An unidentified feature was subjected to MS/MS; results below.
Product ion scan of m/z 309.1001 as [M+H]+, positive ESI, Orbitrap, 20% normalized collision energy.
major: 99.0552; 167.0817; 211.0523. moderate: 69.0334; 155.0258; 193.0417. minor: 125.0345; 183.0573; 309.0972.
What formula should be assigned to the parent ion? C15H18ClN2O3+
Give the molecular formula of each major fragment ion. 211.0523 C11H12ClO2+, 167.0817 C8H11N2O2+, 99.0552 C4H7N2O+
Annotation, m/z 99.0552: C4H7N2O+
Top-ranked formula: C15H17ClN2O3
Putative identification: 4-(4-chloro-2-methylphenoxy)-N-(5-methyl-1,2-oxazol-3-yl)butanamide
Any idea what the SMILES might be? Cc1cc(NC(=O)CCCOc2ccc(Cl)cc2C)no1
